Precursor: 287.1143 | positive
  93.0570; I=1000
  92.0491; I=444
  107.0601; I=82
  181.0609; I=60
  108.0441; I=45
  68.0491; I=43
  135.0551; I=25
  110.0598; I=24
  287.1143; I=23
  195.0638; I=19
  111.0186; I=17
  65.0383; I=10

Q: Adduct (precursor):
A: [M+H]+
Q: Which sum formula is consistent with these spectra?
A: C14H14N4O3
Q: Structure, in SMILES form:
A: O=C(NOCc1cccnc1)c1cc(=O)[nH]c(C2CC2)n1
Q: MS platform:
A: Orbitrap ID-X
Q: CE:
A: NCE 30
